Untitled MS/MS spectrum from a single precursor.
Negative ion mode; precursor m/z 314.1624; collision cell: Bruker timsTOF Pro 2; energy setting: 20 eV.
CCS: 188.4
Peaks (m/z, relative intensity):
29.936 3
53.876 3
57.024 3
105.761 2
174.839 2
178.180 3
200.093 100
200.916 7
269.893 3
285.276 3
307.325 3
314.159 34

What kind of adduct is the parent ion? [M-H]-
What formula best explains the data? C16H21N5O2
Structure, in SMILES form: OC1CC(Nc2ccc3nnc(C4CC4)n3n2)C12CCOCC2
